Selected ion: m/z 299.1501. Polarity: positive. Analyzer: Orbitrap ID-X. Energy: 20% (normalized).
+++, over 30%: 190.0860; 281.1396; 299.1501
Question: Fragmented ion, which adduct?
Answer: [M+H]+
Question: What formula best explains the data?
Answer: C16H18N4O2
Question: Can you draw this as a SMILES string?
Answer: Cc1cnc(NCCN2Cc3ccccc3OCC2=O)nc1
Question: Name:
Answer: 4-{2-[(5-methylpyrimidin-2-yl)amino]ethyl}-2,3,4,5-tetrahydro-1,4-benzoxazepin-3-one
